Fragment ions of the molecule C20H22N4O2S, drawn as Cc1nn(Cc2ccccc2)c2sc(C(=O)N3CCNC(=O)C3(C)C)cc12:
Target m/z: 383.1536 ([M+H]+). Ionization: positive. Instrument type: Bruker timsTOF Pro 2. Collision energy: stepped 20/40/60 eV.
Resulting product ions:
<peaks>
91.0548 <100> <C7H7+>
127.0869 <13> <C6H11N2O+>
155.0820 <7> <C7H11N2O2+>
165.0120 <6> <C7H5N2OS+>
229.0800 <11> <C13H13N2S+>
383.1542 <93> <C20H23N4O2S+>
</peaks>
Collision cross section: 199.4
